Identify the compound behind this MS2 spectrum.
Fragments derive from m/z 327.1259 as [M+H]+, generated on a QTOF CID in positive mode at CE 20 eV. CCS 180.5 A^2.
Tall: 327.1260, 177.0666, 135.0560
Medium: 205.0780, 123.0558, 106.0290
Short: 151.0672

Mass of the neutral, [M+H]+ basis: 327.1259 - 1.0073 = 326.1186 Da
Of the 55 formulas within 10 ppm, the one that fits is C17H15FN4O2 (+2.2 ppm, RDBE 12).
Taking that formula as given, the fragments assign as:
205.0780 C11H10FN2O+, loss of C6H6N2O
123.0558 C6H7N2O+, loss of C11H9FN2O
106.0290 C6H4NO+, loss of C11H12FN3O
Product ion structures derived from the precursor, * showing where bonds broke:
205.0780 *CCc1nc(-c2ccc(C)c(F)c2)no1
123.0558 *NC(=O)c1ccncc1
106.0290 *C(=O)c1ccncc1
Compound: Cc1ccc(-c2noc(CCNC(=O)c3ccncc3)n2)cc1F; Formula: C17H15FN4O2
